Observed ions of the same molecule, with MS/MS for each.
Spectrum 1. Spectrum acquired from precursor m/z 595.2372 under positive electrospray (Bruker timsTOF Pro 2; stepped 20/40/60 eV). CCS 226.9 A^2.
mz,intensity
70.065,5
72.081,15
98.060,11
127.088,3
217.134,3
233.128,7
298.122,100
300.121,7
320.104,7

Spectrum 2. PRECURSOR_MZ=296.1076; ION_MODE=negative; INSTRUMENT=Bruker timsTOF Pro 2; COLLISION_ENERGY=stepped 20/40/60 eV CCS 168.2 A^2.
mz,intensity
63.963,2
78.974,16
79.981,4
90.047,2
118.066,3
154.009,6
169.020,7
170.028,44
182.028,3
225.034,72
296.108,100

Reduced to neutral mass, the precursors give 297.1150 from 595.2372 as [2M+H]+; 297.1149 from 296.1076 as [M-H]-.
FORMULA	C13H19N3O3S
FRAGMENTS	from the [M-H]- precursor, 225.034 C9H9N2O3S-; 170.028 C7H8NO2S-; 169.020 C7H7NO2S-; 79.981 H2NO2S-; 78.974 HNO2S-
SMILES	NS(=O)(=O)c1ccc(CCNC(=O)N2CCCC2)cc1
NAME	N-[2-(4-sulfamoylphenyl)ethyl]pyrrolidine-1-carboxamide
